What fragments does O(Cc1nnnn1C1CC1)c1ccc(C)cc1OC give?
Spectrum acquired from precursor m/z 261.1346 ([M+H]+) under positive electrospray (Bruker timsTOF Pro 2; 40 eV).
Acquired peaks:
++ [5–30 %]:
135.044, 95.050, 91.055, 151.076, 106.042
+++ [> 30 %]:
136.052, 123.044, 138.068
